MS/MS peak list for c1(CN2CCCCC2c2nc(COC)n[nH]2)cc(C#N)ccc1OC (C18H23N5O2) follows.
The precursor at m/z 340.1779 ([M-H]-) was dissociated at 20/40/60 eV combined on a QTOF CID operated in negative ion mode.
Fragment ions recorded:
mass         intensity
102.0349     4
112.0505     9
131.0375     52
132.0455     6
177.0787     3
213.1028     14
219.0668     3
237.1149     16
239.0928     11
308.1500     100
340.1772     59
